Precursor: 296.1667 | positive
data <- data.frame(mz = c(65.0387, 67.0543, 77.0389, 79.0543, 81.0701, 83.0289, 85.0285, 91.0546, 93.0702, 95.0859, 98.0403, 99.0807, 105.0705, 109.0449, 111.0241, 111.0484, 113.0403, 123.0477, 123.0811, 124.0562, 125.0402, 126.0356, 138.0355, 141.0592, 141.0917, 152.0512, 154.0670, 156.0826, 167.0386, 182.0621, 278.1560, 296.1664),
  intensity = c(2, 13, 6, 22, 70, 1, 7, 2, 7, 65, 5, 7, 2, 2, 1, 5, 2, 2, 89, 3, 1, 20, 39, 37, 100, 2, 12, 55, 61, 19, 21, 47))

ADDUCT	[M+H]+
CANDIDATE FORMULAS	C16H22FNO3 (+3.6 ppm), C9H25N7S2 (-6.3 ppm), C10H23FN5O2P (+7.1 ppm); 17 CHNOPSFCl formulas within 10 ppm
FORMULA	C16H22FNO3
PRECURSOR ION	C16H23FNO3+
FRAGMENTS	141.0917 C8H13O2+, 95.0859 C7H11+, 81.0701 C6H9+
RDBE	6
GROUPS	amide; methoxy; benzene ring; aryl fluoride
SMILES	COc1cc(F)ccc1N(C)C(=O)CCC1CCC(C)O1
NAME	N-(4-fluoro-2-methoxyphenyl)-N-methyl-3-(5-methyloxolan-2-yl)propanamide
INSTRUMENT	Bruker timsTOF Pro 2
COLLISION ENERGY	20/40/60 eV combined
CCS	167.0
